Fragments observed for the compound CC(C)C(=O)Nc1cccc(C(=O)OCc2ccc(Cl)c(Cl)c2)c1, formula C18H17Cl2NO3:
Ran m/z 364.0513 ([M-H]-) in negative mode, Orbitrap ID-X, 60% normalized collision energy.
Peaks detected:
m/z & Height (%) & label \\
162.019 & 26 & C8H4NO3- \\
161.084 & 100 & C10H11NO- \\
122.024 & 55 &  \\
118.029 & 27 & C7H4NO- \\
92.050 & 75 & C6H6N- \\
90.034 & 21 & C6H4N- \\
61.988 & 12 &  \\
41.998 & 16 & CNO- \\
